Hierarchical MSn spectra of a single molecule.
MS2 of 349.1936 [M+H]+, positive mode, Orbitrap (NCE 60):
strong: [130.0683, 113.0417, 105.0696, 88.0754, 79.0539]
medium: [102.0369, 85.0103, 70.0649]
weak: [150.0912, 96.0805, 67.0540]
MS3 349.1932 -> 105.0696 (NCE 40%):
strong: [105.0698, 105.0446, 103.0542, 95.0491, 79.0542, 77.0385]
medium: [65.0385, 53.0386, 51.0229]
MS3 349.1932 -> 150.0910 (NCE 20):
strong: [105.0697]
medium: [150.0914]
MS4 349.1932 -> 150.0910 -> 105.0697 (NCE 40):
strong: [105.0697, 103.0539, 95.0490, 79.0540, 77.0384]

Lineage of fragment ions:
C19H29N2O2S+ -(C11H20N2O2S)-> C8H9+
C19H29N2O2S+ -(C10H17NOS)-> C9H12NO+ -(CH3NO)-> C8H9+
Anyone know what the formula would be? C19H28N2O2S. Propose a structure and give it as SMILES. Cc1cccc(CC(=O)NCC2(N3CCOCC3)CCSCC2)c1.
